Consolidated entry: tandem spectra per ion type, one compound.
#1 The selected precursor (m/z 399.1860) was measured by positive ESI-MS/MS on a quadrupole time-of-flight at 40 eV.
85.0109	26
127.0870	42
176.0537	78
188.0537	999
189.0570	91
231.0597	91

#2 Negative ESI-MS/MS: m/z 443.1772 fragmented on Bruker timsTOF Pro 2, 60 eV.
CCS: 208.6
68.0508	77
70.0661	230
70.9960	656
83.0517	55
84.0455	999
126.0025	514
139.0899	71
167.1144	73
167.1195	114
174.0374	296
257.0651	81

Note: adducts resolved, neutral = 398.1787 from 399.1860 as [M+H]+; 398.1790 from 443.1772 as [M+HCOO]-.
Formula	C21H26N4O2S
Fragments	from the [M+HCOO]- precursor, 174.0374 C10H8NS-, 167.1195 C9H15N2O-, 84.0455 C4H6NO-, 70.0661 C4H8N-, 68.0508 C4H6N-
Smiles	Cc1nc(-c2ccccc2)sc1CNC(=O)N1CCCN(C(=O)C2CC2)CC1
Name	4-cyclopropanecarbonyl-N-[(4-methyl-2-phenyl-1,3-thiazol-5-yl)methyl]-1,4-diazepane-1-carboxamide
